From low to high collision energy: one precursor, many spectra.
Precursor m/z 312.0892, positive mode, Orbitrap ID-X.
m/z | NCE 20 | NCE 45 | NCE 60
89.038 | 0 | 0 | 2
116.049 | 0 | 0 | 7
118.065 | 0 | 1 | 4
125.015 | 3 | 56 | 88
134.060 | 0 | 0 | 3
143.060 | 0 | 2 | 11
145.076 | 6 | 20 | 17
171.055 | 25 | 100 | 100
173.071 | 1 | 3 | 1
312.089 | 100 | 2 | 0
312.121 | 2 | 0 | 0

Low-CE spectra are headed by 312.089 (C17H15ClN3O+); high-CE spectra are headed by 171.055 (C10H7N2O+).
{"adduct": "[M+H]+", "fragments": "171.055 C10H7N2O+, 145.076 C9H9N2+, 143.060 C9H7N2+, 125.015 C7H6Cl+", "formula": "C17H14ClN3O", "smiles": "O=C(NCc1cccc(Cl)c1)c1cccn1-c1cccnc1", "name": "N-[(3-CHLOROPHENYL)METHYL]-1-(PYRIDIN-3-YL)-1H-PYRROLE-2-CARBOXAMIDE"}
